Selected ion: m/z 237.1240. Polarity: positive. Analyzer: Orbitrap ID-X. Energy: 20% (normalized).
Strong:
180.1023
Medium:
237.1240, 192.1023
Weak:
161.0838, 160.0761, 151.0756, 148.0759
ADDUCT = [M+H-H2O]+
CANDIDATE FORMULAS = C12H18N2O4 (+2.5 ppm), C10H20F2N2OS (+3.3 ppm), C10H23O5P (-4.0 ppm); 8 CHNOPSFCl formulas within 5 ppm
FORMULA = C12H18N2O4
GROUPS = amide; alcohol; methoxy; primary amine; benzene ring
NAME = midodrine
SMILES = COc1ccc(OC)c(C(O)CNC(=O)CN)c1
